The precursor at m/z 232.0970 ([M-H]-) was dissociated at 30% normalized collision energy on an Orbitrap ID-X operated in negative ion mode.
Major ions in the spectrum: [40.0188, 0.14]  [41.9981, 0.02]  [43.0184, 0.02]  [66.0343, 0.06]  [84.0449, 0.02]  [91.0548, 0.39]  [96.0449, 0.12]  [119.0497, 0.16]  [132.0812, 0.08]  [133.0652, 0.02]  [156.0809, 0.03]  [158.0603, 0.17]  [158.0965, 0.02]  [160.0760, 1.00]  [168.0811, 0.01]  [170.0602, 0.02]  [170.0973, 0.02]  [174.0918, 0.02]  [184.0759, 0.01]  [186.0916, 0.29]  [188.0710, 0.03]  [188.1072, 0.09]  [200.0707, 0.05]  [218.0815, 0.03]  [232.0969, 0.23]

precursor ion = C13H14NO3-
neutral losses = CH2O2 (formic acid (or H2O + CO)) to 186.0916
formula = C13H15NO3
rdbe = 7
name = (2R)-1-(3-methylbenzoyl)pyrrolidine-2-carboxylic acid
smiles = O=C(c1cccc(C)c1)N1CCCC1C(=O)O
